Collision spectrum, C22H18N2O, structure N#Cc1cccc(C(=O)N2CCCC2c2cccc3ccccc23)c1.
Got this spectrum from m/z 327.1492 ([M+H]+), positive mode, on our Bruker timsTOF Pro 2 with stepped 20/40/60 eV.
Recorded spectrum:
m=130.0291 i=100 (C8H4NO+) / m=199.0869 i=39 (C12H11N2O+) / m=181.1018 i=39 (C14H13+) / m=102.0340 i=38 (C7H4N+) / m=165.0703 i=33 (C13H9+) / m=166.0776 i=30 (C13H10+) / m=141.0702 i=10 (C11H9+) / m=327.1492 i=6 (C22H19N2O+) / m=153.0700 i=5 (C12H9+).
Ion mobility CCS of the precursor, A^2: 174.1
